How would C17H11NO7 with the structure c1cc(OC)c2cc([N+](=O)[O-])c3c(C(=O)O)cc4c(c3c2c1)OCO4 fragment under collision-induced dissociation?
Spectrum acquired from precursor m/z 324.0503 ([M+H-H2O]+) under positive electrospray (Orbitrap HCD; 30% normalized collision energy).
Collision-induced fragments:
265.0363  100 "C15H7NO4+"
280.0605  29 "C16H10NO4+"
237.0413  20
